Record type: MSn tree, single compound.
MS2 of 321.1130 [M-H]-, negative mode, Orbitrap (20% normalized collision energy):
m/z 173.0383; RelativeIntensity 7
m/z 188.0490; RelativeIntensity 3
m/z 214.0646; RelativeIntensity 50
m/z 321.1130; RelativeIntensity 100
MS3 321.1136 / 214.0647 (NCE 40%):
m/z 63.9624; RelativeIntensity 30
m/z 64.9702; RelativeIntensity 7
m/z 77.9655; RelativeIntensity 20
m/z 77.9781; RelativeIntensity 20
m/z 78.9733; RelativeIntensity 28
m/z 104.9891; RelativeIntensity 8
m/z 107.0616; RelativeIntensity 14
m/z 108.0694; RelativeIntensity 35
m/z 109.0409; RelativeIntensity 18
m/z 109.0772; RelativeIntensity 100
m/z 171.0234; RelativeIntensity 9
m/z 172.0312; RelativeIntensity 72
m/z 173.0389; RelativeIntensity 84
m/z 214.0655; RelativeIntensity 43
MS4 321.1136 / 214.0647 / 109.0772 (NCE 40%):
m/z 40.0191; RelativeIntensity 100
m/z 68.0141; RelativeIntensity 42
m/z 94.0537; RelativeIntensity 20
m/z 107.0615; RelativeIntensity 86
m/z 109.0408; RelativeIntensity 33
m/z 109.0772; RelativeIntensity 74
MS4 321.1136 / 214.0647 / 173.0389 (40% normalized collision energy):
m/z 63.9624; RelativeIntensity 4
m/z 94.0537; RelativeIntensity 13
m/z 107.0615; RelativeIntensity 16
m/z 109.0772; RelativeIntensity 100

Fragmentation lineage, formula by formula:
C13H17N6O2S-, minus C5H5N3 gives C8H12N3O2S-, minus C2H3NO2S gives C6H9N2-
C13H17N6O2S-, minus C5H5N3 gives C8H12N3O2S-, minus C2H3N gives C6H9N2O2S-
Q: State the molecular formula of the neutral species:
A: C13H18N6O2S
Q: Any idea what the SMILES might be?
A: Cc1nn(C)c(C)c1S(=O)(=O)NC1CN(c2cnccn2)C1
Q: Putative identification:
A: 1,3,5-trimethyl-N-[1-(pyrazin-2-yl)azetidin-3-yl]-1H-pyrazole-4-sulfonamide
